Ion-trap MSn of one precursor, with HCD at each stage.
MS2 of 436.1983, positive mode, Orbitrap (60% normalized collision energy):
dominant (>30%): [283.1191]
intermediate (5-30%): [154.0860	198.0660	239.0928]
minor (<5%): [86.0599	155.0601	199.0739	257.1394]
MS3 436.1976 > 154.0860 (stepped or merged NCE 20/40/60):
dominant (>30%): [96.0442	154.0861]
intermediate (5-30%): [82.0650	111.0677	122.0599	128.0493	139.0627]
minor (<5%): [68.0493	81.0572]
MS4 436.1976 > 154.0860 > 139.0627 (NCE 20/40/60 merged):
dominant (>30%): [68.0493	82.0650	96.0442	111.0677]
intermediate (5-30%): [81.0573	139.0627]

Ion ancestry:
C23H26N5O4+ -(C15H14N4O2)-> C8H12NO2+ -(CH3)-> C7H9NO2+
1. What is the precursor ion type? [M+H]+
2. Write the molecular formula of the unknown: C23H25N5O4
3. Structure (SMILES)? COc1cc(NC(=O)Nc2cccc(-c3ccc(N4CCOCC4)nn3)c2)cc(OC)c1
4. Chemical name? 3-(3,5-DIMETHOXYPHENYL)-1-{3-[6-(MORPHOLIN-4-YL)PYRIDAZIN-3-YL]PHENYL}UREA
